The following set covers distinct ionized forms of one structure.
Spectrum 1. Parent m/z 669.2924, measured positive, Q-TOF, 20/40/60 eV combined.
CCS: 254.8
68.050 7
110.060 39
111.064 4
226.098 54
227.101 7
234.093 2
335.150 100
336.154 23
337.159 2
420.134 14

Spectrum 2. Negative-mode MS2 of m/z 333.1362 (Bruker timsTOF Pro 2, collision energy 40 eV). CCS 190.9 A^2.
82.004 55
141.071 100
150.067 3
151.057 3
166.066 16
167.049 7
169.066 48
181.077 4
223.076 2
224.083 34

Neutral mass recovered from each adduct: 334.1426 from 669.2924 as [2M+H]+, 334.1435 from 333.1362 as [M-H]-.
- What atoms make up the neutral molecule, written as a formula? C19H18N4O2
- For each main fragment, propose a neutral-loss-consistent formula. from the [2M+H]+ precursor, 335.150 C19H19N4O2+; 226.098 C13H12N3O+; 110.060 C6H8NO+; 68.050 C4H6N+
- Output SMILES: Cc1noc(C)c1CNc1nnc(Cc2ccc3ccccc3c2)o1
